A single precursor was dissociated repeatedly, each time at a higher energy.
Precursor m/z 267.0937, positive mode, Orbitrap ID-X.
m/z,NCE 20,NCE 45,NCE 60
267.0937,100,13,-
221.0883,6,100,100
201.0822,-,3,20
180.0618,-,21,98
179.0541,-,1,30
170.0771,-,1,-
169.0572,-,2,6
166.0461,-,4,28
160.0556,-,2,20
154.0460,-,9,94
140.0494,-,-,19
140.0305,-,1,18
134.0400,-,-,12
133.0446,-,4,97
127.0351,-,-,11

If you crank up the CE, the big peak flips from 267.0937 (C13H13F2N2O2+) to 221.0883 (C12H11F2N2+).
{"adduct": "[M+H]+", "formula": "C13H12F2N2O2", "smiles": "Cc1nn(-c2ccc(F)cc2F)c(C)c1CC(=O)O"}
